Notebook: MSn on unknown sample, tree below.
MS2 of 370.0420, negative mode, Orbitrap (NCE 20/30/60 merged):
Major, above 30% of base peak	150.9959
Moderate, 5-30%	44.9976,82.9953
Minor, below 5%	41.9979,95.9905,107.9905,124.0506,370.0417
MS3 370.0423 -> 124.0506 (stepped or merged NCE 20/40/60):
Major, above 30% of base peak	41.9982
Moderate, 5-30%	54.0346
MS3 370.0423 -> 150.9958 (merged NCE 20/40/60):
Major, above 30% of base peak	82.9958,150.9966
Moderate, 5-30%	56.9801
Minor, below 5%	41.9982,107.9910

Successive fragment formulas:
C16H12N5O2S2- -(C11H6N2OS2)-> C5H6N3O-
Q: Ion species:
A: [M-H]-
Q: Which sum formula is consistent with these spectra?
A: C16H13N5O2S2
Q: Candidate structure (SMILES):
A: c1ccc(-c2noc(-c3ccc(CNC(=O)c4ccnn4C)s3)n2)s1
Q: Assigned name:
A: 1-METHYL-N-({5-[3-(THIOPHEN-2-YL)-1,2,4-OXADIAZOL-5-YL]THIOPHEN-2-YL}METHYL)-1H-PYRAZOLE-5-CARBOXAMIDE
